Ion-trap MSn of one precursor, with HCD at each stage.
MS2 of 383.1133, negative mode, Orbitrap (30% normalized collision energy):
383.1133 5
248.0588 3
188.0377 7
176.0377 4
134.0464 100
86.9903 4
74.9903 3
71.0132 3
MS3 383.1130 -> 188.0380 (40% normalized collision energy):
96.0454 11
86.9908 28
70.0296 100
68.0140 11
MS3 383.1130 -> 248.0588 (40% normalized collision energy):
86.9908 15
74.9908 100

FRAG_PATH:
C14H19N6O5S- -(C7H9N5O2)-> C7H10NO3S-
- In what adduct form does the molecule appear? [M-H]-
- Best-fit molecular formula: C14H20N6O5S
- Superclass/class: 5-deoxyribonucleosides / 5-deoxy-5-thionucleosides
- Which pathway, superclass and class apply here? Carbohydrates; Nucleosides; Purine nucleos(t)ides
- Structure, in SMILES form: Nc1ncnc2c1ncn2C1OC(CSCCC(N)C(=O)O)C(O)C1O
- Identify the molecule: S-adenosylhomocysteine
